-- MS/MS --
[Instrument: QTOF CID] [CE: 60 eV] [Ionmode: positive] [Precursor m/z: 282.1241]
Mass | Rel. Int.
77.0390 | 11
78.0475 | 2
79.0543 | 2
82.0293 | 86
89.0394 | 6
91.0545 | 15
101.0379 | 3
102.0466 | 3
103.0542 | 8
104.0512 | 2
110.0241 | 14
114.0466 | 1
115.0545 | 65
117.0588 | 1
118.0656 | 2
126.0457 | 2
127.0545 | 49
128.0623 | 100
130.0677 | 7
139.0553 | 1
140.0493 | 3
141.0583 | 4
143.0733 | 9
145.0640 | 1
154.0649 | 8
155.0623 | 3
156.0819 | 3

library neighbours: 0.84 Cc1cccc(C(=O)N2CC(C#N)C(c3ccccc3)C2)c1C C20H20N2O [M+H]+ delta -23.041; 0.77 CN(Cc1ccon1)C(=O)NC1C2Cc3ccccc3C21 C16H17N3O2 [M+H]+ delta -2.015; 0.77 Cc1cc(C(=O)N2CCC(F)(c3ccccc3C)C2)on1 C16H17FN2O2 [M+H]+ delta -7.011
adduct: [M+H]+
formula: C16H15N3O2
smiles: c1(C2CN(C(=O)c3cc(C)no3)CC2C#N)ccccc1
